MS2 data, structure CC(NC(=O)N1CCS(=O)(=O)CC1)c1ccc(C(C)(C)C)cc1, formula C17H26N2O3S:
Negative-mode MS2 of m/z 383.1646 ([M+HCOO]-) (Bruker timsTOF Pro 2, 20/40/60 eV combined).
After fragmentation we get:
134.0279		100,
337.1598		92,
245.1625		10,
245.1685		7,
133.1019		7,
63.9642		3,
202.1248		3
